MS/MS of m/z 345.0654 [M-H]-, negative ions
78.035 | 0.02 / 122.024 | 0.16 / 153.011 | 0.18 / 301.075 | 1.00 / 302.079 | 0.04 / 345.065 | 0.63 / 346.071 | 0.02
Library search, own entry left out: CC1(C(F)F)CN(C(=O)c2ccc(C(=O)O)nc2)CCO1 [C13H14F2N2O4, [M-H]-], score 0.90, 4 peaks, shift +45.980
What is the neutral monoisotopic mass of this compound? 346.0720
Formulas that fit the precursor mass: C17H15ClN2O4 (+1.9 ppm), C14H12FN6O2P (-4.8 ppm), C11H21F2N2O2PS2 (-6.8 ppm); 112 CHNOPSFCl formulas within 10 ppm
Formula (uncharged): C17H15ClN2O4
Determine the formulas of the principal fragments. 301.075 C16H14ClN2O2-, 153.011 C8H6ClO-, 122.024 C6H4NO2-
Identify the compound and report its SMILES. O=C(O)c1ccc(C(=O)N2CCOC(c3ccc(Cl)cc3)C2)cn1
Instrument: Bruker timsTOF Pro 2
Collision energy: 20 eV
Collision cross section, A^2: 191.7
